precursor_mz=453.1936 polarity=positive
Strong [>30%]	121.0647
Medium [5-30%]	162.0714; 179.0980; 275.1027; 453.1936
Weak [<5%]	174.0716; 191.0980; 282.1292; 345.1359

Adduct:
[M+H]+
Proposed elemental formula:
C24H25FN4O4
Assigned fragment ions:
345.1359 C17H18FN4O3+; 275.1027 C14H15N2O4+; 179.0980 C10H12FN2+; 162.0714 C10H9FN+; 121.0647 C8H9O+
Functional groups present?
amide, imide, methoxy, urea, benzene ring, indole, aryl fluoride
SMILES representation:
COc1ccccc1CN1C(=O)NC(CCC(=O)NCCc2c[nH]c3ccc(F)cc23)C1=O
Instrument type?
Orbitrap ID-X
Which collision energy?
20% (normalized)
